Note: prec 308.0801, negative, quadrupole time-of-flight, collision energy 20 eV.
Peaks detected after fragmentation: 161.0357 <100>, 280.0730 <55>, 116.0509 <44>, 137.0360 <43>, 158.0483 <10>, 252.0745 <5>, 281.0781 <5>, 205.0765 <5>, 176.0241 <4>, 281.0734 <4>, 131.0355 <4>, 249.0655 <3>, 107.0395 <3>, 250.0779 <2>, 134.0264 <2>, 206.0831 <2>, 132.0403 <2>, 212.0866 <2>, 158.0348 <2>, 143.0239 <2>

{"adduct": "[M-H]-", "formula": "C15H11N5O3", "smiles": "O=C(Nc1cccc([N+](=O)[O-])c1)c1cn(-c2ccccc2)nn1"}
